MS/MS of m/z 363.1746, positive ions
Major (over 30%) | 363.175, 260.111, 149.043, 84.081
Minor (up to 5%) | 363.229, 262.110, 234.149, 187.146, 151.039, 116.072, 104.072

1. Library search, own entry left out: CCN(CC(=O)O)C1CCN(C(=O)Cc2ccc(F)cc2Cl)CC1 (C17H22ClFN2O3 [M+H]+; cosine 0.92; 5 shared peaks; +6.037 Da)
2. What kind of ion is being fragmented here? [M+H]+
3. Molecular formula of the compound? C19H26N2O3S
4. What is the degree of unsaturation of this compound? 8
5. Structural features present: carboxylic acid, amide, tertiary amine, thioether, benzene ring, piperidine
6. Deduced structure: CCN(CC(=O)O)C1CCN(C(=O)C2SCCc3ccccc32)CC1
7. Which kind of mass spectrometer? Bruker timsTOF Pro 2
8. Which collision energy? 20 eV
9. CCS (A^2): 187.4
